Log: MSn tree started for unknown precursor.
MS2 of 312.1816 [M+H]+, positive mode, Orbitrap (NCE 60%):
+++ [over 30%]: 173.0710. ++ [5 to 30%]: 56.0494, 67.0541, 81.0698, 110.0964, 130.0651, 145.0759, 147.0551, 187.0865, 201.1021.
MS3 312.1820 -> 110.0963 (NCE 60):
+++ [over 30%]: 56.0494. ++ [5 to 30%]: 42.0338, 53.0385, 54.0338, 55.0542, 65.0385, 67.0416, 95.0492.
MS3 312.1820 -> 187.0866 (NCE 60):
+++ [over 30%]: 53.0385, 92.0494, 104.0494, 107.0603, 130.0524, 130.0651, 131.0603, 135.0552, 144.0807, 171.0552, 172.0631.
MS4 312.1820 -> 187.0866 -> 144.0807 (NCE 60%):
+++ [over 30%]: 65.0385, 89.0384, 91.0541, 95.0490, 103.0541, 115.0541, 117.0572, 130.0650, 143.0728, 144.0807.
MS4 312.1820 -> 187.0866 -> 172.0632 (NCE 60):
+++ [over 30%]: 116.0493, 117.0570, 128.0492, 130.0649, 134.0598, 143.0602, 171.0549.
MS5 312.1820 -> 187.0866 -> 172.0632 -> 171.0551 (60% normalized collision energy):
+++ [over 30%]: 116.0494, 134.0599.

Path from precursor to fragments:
C17H22N5O+ -(C10H10N4O)-> C7H12N+
C17H22N5O+ -(C6H11N3)-> C11H11N2O+ -(CHNO)-> C10H10N+
C17H22N5O+ -(C6H11N3)-> C11H11N2O+ -(CH3)-> C10H8N2O+ -(H)-> C10H7N2O+
Molecular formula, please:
C17H21N5O
Proposed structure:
O=c1[nH]c2ccccc2n1C1CCN(CCn2cccn2)CC1
